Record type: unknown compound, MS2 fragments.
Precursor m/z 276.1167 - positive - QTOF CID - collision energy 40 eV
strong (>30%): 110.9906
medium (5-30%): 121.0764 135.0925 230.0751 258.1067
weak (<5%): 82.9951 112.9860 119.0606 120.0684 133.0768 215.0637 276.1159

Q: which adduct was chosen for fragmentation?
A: [M+H]+
Q: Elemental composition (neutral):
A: C14H17N3OS
Q: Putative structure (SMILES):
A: CN(CC1CCn2ccnc2C1)C(=O)c1ccsc1
